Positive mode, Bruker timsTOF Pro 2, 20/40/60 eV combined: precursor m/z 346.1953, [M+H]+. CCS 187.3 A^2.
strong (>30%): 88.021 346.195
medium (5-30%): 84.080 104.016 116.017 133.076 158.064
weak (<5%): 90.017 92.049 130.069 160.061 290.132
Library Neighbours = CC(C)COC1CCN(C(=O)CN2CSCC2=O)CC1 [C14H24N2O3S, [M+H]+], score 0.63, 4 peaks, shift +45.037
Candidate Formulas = C19H27N3OS (+1.6 ppm), C14H27F4N3S (+5.3 ppm), C12H28FN3O7 (-9.0 ppm); 38 CHNOPSFCl formulas within 10 ppm
Formula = C19H27N3OS
Groups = amide, thioether, benzene ring, piperidine, imidazole
Smiles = CC(C)(C)SCC(=O)N1CCC(n2c(C)nc3ccccc32)CC1
